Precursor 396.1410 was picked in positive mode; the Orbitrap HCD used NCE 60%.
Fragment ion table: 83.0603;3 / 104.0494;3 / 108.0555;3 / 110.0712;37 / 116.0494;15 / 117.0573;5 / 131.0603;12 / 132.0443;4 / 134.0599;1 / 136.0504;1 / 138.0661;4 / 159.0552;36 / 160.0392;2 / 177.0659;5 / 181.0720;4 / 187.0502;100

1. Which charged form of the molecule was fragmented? [M+H]+
2. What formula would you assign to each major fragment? 187.0502 C10H7N2O2+, 159.0552 C9H7N2O+, 110.0712 C5H8N3+
3. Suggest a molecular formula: C18H17N7O4
4. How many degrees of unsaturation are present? 14
5. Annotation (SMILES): Cn1ccnc1C1(CNC(=O)c2ccc(-n3cc[nH]c3=O)cc2)NC(=O)NC1=O
